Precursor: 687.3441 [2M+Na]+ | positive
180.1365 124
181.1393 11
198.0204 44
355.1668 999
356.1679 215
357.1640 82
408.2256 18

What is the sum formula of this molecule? C15H28N2O4S
Key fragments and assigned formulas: 198.0204 C6H9NNaO3S+, 180.1365 C9H19NNaO+
What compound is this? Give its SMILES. S1(=O)(=O)CCC(CNC(=O)NC(C)(CO)C2CCCCC2)C1
Which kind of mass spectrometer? Bruker timsTOF Pro 2
CE: stepped 20/40/60 eV
CCS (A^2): 255.0
